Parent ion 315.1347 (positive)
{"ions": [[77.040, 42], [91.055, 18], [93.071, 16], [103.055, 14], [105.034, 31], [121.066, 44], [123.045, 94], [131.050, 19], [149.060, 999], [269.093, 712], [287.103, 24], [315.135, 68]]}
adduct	[M+H]+
formula	C17H18N2O4
fragments	269.093 C15H13N2O3+, 149.060 C9H9O2+, 123.045 C7H7O2+, 121.066 C8H9O+, 105.034 C7H5O+, 77.040 C6H5+
diagnostic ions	77.040 = phenyl
smiles	CCOC(=O)c1ccc(NCc2ccc3c(c2)OCCO3)cn1
name	ethyl 5-{[(2,3-dihydro-1,4-benzodioxin-6-yl)methyl]amino}pyridine-2-carboxylate
instrument	Bruker timsTOF Pro 2
collision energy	stepped 20/40/60 eV
ccs	179.9
